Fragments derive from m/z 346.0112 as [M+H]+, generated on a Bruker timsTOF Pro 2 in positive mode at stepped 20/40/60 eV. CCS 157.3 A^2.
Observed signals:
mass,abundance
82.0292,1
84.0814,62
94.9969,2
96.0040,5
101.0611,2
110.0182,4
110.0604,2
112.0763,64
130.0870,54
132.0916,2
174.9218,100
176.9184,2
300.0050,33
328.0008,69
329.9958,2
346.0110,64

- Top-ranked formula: C13H16BrNO3S
- Structure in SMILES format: O=C(O)C1CCCN(C(=O)CCc2cc(Br)cs2)C1
